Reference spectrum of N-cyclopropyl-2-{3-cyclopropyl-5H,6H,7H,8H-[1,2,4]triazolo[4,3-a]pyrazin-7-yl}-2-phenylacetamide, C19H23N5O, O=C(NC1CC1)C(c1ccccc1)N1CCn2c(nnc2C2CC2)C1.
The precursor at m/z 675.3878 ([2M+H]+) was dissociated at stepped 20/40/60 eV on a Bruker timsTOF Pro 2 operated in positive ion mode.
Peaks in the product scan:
163.098:9 164.106:11 165.113:6 227.129:3 253.146:5 338.197:100
